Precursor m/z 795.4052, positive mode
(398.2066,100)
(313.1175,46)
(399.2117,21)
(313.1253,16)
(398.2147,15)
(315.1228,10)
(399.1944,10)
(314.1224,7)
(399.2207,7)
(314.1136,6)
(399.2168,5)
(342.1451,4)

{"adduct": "[2M+H]+", "neutral_mass": "397.2002", "formula": "C22H27N3O4", "smiles": "COc1cc(OC)cc(-c2cccc(NC(=O)C3CC(=O)N(C(C)(C)C)C3)n2)c1", "instrument": "Bruker timsTOF Pro 2", "collision_energy": "40 eV", "ccs": "273.1"}
